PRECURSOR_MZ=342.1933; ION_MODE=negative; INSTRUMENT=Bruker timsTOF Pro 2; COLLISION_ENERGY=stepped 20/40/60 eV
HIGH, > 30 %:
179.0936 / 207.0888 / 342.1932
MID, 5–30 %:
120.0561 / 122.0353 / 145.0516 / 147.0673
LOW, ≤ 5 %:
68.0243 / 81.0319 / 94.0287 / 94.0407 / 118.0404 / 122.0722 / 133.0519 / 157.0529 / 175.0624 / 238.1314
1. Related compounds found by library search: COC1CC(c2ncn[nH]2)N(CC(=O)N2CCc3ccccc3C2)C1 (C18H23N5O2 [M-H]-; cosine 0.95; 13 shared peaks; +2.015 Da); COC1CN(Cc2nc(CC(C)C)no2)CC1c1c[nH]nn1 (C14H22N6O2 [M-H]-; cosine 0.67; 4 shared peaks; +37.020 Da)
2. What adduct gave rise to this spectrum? [M-H]-
3. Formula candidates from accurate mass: C18H25N5O2 (-0.7 ppm), C15H29ClF3N3 (+1.1 ppm), C12H31Cl2N7 (-3.6 ppm), C11H30FN7S2 (+5.1 ppm); 27 CHNOPSFCl formulas within 10 ppm
4. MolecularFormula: C18H25N5O2
5. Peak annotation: 207.0888 C9H11N4O2-, 179.0936 C8H11N4O-, 147.0673 C7H7N4-, 145.0516 C7H5N4-, 122.0353 C5H4N3O-, 120.0561 C6H6N3-, 118.0404 C6H4N3-
6. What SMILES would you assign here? COC1CC(c2ncn[nH]2)N(CC(=O)N(C)Cc2ccccc2C)C1
